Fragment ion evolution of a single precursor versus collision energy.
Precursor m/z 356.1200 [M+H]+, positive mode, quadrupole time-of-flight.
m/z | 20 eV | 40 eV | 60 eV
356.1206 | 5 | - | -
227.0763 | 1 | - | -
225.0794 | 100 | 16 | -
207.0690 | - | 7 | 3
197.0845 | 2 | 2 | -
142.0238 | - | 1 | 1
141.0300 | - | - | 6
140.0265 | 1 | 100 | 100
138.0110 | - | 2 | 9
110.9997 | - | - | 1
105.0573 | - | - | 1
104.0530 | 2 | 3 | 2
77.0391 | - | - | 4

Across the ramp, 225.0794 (C11H14ClN2O+) is the base peak at the low end and 140.0265 (C7H7ClN+) at the high end.
fragments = 225.0794 C11H14ClN2O+, 140.0265 C7H7ClN+
formula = C16H22ClN3O2S
smiles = CSCCC(N)C(=O)N(C)C1CCN(c2ccccc2Cl)C1=O
